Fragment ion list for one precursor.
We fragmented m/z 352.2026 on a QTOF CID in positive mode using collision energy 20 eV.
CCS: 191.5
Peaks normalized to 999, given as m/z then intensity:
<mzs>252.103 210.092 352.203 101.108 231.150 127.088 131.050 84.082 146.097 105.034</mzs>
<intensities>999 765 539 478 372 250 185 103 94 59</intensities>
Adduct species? [M+H]+. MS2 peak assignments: 252.103 C16H14NO2+, 231.150 C14H19N2O+, 210.092 C14H12NO+, 127.088 C6H11N2O+, 101.108 C5H13N2+. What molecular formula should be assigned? C21H25N3O2. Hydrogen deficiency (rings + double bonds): 11. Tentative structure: C(=O)(NC(CC(=O)N1CCC(N)CC1)c1ccccc1)c1ccccc1. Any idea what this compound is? N-[3-(4-aminopiperidin-1-yl)-3-oxo-1-phenylpropyl]benzamide.
